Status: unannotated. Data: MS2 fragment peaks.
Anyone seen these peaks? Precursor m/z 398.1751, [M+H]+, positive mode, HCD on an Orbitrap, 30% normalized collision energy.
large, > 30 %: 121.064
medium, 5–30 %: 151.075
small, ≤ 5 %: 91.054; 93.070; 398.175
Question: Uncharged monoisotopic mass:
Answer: 397.1678
Question: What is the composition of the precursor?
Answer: C26H24NO3+
Question: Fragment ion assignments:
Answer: 121.064 C8H9O+; 93.070 C7H9+; 91.054 C7H7+
Question: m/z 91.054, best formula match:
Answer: C7H7+
Question: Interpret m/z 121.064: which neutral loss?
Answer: C18H15NO2
Question: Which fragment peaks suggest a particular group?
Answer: 91.054 = benzyl/tropylium
Question: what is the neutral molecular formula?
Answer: C26H23NO3
Question: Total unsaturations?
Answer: 16
Question: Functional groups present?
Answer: ketone; methoxy; benzene ring; pyridine
Question: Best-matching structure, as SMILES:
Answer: COc1ccccc1Cn1cc(C(=O)c2ccc(C)c(C)c2)c(=O)c2ccccc21
